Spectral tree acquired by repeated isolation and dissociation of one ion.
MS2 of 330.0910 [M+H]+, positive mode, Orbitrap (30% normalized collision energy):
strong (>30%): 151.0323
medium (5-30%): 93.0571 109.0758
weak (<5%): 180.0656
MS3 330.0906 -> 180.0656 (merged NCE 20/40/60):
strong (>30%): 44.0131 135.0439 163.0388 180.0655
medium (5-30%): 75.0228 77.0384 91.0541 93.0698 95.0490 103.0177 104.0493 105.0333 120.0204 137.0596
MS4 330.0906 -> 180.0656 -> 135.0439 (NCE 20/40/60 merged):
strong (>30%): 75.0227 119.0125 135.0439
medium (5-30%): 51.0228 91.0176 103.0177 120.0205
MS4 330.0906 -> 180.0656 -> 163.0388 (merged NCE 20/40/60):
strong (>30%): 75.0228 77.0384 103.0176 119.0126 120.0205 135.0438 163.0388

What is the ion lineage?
C16H16N3O3S+ -(C7H6N2S)-> C9H10NO3+ -(CH3NO)-> C8H7O2+
C16H16N3O3S+ -(C7H6N2S)-> C9H10NO3+ -(H3N)-> C9H7O3+
Q: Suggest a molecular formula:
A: C16H15N3O3S
Q: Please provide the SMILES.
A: COC(=O)c1cccc(C(=O)NC(=S)NCc2cccnc2)c1
